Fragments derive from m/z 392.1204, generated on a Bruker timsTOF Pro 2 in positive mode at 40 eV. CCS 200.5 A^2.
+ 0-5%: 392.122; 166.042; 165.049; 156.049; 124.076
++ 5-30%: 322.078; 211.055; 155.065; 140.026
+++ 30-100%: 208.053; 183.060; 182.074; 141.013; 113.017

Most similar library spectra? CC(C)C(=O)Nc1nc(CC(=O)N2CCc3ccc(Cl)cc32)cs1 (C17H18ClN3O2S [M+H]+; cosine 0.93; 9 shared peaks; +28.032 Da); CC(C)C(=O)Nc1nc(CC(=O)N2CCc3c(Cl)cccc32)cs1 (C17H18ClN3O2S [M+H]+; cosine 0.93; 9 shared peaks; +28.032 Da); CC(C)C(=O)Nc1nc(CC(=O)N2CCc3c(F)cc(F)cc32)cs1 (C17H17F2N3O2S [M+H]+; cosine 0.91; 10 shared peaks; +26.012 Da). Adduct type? [M+H]+. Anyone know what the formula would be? C19H22ClN3O2S. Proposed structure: C1(C)(C)CN(C(=O)Cc2csc(NC(=O)C(C)C)n2)c2cccc(Cl)c21.
